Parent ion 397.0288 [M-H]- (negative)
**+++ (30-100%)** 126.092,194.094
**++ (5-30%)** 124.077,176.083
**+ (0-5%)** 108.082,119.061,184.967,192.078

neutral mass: 398.0371
formula: C16H16Cl2N4O2S
smiles: s1c(NC(=O)N2CCC3CCC(O)C32)nnc1-c1cc(Cl)cc(Cl)c1
instrument: Bruker timsTOF Pro 2
collision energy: 60 eV
ccs: 194.9
